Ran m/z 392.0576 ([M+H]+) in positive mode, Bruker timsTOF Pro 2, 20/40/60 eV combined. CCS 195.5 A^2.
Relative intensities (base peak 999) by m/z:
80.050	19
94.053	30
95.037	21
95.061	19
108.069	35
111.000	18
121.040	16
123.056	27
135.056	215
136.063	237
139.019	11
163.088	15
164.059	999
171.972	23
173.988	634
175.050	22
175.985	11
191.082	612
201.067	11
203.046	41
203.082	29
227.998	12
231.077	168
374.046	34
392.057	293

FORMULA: C18H15Cl2N3O3
SMILES: c1c(NC2CCN(c3ccc(Cl)cc3Cl)C2=O)ccc2c1OCC(=O)N2
